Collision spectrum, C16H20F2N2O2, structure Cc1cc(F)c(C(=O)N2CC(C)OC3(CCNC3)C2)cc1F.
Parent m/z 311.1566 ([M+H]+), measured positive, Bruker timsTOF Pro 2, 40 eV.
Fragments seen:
DOMINANT (> 30 %): 82.066 [C5H8N+],155.031 [C8H5F2O+] | INTERMEDIATE (5–30 %): 67.042 [C4H5N+] | MINOR (≤ 5 %): 127.036 [C7H5F2+],212.088 [C11H12F2NO+]
